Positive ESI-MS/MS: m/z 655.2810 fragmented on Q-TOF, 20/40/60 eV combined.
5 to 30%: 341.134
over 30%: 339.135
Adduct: [2M+Na]+
Formula: C14H24N2O4S
Fragments: 339.135 C14H24N2NaO4S+
